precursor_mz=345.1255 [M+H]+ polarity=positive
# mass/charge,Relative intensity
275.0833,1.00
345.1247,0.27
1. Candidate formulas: C11H23ClFN4O3P (+0.6 ppm), C18H17FN2O4 (+2.9 ppm), C12H26Cl2N4OS (-6.4 ppm), C16H17ClN6O (+8.7 ppm); 83 CHNOPSFCl formulas within 10 ppm
2. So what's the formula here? C18H17FN2O4
3. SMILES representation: O=C(c1ccnc(OC2CCOC2)c1)N1CCOc2cccc(F)c21
4. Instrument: Bruker timsTOF Pro 2
5. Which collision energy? 20 eV
6. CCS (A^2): 177.2
